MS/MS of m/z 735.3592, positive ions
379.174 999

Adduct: [2M+Na]+
Formula: C19H24N4O3
Instrument: Bruker timsTOF Pro 2
Collision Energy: 20/40/60 eV combined
Ccs: 267.8
